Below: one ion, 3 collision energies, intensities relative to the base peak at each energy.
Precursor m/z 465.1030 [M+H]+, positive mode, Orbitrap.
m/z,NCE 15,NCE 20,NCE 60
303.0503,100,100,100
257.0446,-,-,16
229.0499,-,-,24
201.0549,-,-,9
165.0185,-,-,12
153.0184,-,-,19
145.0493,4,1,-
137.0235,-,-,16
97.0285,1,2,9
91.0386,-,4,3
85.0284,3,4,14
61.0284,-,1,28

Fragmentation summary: 303.0503 C15H11O7+, 257.0446 C14H9O5+, 165.0185 C8H5O4+, 153.0184 C7H5O4+, 85.0284 C4H5O2+, 61.0284 C2H5O2+. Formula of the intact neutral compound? C21H20O12. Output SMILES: O1C(CO)C(O)C(O)C(O)C1Oc1c(-c2ccc(O)c(O)c2)oc2cc(O)cc(O)c2c1=O. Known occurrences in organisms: Hypericum perforatum, Malus pumila, Malus domestica, Crataegus monogyna and others.
